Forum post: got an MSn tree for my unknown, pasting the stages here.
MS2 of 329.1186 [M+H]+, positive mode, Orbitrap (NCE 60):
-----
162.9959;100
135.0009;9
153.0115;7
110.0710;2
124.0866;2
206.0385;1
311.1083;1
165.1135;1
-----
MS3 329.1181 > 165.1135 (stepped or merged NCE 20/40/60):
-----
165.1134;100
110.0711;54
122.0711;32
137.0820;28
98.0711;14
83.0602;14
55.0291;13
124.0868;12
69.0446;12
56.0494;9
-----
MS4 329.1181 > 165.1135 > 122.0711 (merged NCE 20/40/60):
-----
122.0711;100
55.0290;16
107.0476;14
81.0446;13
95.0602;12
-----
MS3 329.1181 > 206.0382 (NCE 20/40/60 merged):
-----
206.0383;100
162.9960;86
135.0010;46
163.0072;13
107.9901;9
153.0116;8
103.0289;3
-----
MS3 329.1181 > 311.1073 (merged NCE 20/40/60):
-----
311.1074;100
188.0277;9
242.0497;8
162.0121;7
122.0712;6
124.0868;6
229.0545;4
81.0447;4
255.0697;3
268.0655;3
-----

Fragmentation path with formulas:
C15H17N6OS+ -(C7H4N2OS)-> C8H13N4+ -(C2H5N)-> C6H8N3+
C15H17N6OS+ -(C6H9N3)-> C9H8N3OS+
C15H17N6OS+ -(H2O)-> C15H15N6S+
{"formula": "C15H16N6OS", "smiles": "Cn1ccnc1N1CCN(C(=O)c2ccc3nsnc3c2)CC1"}
